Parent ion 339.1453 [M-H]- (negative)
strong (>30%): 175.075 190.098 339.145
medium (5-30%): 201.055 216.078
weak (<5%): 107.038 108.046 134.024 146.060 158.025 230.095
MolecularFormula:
C18H20N4O3
Precursor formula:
C18H19N4O3-
Interpreted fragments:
216.078 C11H10N3O2-, 190.098 C10H12N3O-, 146.060 C9H8NO-
Identify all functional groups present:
amide, methoxy, benzene ring, pyridine, pyrazole
Which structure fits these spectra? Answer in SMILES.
COc1ccccc1NC(=O)Cc1c(C)nc2c(c1C)c(=O)[nH]n2C
MS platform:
Bruker timsTOF Pro 2
Which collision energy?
20/40/60 eV combined
CCS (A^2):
194.2
